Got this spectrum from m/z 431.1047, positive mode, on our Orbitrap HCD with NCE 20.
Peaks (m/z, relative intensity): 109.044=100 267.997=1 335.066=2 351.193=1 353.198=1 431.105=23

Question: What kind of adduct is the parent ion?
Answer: [M+H]+
Question: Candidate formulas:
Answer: C19H18F4N2O3S (0.0 ppm), C14H22ClF2N4O5P (-2.4 ppm), C16H17ClF6N4O (-4.8 ppm); 153 CHNOPSFCl formulas within 5 ppm
Question: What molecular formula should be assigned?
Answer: C19H18F4N2O3S
Question: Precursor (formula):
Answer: C19H19F4N2O3S+
Question: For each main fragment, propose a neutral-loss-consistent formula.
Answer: 109.044 C7H6F+
Question: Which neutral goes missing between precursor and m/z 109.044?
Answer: C12H13F3N2O3S
Question: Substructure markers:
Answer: 109.044 = fluorobenzyl
Question: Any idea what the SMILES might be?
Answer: c1cc(C(F)(F)F)cc(S(=O)(=O)NCC2CC(=O)N(Cc3ccc(F)cc3)C2)c1
